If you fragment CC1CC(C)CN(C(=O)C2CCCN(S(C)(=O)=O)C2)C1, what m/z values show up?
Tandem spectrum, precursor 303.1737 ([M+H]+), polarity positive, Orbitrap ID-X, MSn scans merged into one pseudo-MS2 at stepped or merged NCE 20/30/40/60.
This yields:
55.054:37 56.049:11 69.070:5 75.023:9 76.026:6 83.073:5 84.081:45 97.101:4 108.011:6 112.112:2 113.040:3 114.128:100 123.024:12 123.035:5 124.027:10 124.039:3 162.058:34 208.064:4 303.174:80
